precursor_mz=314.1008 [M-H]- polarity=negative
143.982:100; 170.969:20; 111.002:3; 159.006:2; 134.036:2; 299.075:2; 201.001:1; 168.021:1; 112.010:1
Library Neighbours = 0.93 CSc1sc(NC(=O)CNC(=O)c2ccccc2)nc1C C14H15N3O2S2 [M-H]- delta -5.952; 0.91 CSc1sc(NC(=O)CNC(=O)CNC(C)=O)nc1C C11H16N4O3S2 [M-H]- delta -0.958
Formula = C13H21N3O2S2
Precursor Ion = C13H20N3O2S2-
Fragments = 170.969 C5H3N2OS2-, 143.982 C4H4N2S2-
Smiles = CSc1sc(NC(=O)CNC(=O)CC(C)(C)C)nc1C
Instrument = Bruker timsTOF Pro 2
Collision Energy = 40 eV
Ccs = 183.1
